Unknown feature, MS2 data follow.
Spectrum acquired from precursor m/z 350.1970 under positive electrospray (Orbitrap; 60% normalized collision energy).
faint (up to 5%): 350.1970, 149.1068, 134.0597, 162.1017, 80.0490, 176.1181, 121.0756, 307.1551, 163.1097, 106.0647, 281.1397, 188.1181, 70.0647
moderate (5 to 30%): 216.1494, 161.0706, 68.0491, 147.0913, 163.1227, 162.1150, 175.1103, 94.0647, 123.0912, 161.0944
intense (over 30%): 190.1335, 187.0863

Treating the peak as [M+H]+ leaves a neutral of 350.1970 - 1.0073 = 349.1897 Da.
Q: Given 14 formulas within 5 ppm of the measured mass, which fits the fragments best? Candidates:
C20H23N5O -1.5 ppm, 100%
C15H23F4N5 +2.2 ppm, 69%
C17H24FN5O2 -4.8 ppm, 100%
Equal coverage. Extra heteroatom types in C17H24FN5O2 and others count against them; C20H23N5O stands (-1.5 ppm, RDBE 12).
The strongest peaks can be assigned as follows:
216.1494 C13H18N3+, loss of C7H6N2O
190.1335 C11H16N3+, loss of C9H8N2O
187.0863 C11H11N2O+, loss of C9H13N3
175.1103 C10H13N3+, loss of C10H11N2O
163.1227 C10H15N2+, loss of C10H9N3O
162.1150 C10H14N2+, loss of C10H10N3O
161.0706 C9H9N2O+, loss of C11H15N3
147.0913 C9H11N2+, loss of C11H13N3O
68.0491 C4H6N+, loss of C16H18N4O
All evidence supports C20H23N5O with the connectivity CCc1cc(N2CCN(c3nc4ccccc4o3)CC2)nc(C2CC2)n1.
